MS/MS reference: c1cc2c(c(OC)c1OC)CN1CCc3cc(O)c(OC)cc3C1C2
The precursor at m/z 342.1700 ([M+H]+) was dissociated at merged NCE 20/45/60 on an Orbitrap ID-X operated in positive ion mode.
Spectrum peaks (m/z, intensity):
Intense, above 30% of base peak: 178.086	342.170. Moderate, 5-30%: 151.075	163.063. Faint, below 5%: 91.054	119.049	165.091.
